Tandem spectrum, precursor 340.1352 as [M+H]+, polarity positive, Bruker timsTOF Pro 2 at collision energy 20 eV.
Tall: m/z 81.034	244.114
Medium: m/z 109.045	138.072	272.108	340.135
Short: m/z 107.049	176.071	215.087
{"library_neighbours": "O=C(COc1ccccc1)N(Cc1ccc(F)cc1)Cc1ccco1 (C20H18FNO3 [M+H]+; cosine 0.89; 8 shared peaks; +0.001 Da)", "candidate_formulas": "C20H18FNO3 (+2.5 ppm), C12H22F5NO2S (-3.6 ppm), C18H17F4NO (+9.7 ppm); 55 CHNOPSFCl formulas within 10 ppm", "formula": "C20H18FNO3", "diagnostic_ions": "109.045 = fluorobenzyl", "smiles": "O=C(COc1ccccc1)N(Cc1ccco1)Cc1ccccc1F", "name": "N-[(2-fluorophenyl)methyl]-N-[(furan-2-yl)methyl]-2-phenoxyacetamide"}
